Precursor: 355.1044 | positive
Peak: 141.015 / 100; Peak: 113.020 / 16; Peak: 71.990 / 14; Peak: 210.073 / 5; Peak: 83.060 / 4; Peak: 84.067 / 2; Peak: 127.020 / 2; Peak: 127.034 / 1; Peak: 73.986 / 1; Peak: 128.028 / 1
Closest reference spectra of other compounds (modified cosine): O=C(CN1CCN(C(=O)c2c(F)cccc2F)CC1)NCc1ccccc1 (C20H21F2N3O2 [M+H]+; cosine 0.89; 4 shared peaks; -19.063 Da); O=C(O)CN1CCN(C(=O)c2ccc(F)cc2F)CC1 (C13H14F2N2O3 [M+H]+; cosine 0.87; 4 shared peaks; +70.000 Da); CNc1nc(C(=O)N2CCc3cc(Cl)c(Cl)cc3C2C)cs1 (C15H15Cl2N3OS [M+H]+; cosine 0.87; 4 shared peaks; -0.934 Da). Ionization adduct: [M+H]+. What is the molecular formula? C15H16F2N4O2S. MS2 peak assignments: 210.073 C11H10F2NO+; 141.015 C7H3F2O+; 113.020 C6H3F2+. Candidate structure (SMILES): O=C(c1c(F)cccc1F)N1CCN(c2nc(COC)ns2)CC1. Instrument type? Bruker timsTOF Pro 2. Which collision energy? 60 eV. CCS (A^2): 180.4.
